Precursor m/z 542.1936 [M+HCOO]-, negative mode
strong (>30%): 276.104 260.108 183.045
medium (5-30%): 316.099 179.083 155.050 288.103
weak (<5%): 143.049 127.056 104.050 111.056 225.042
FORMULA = C29H27N3O5
PRECURSOR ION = C30H28N3O7-
SMILES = O=C(NCc1ccccc1)c1cc2ccccc2cc1OCC(=O)N1CCN(C(=O)c2ccco2)CC1
NAME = N-benzyl-3-{2-[4-(furan-2-carbonyl)piperazin-1-yl]-2-oxoethoxy}naphthalene-2-carboxamide
INSTRUMENT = Bruker timsTOF Pro 2
COLLISION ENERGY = 40 eV
CCS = 228.3
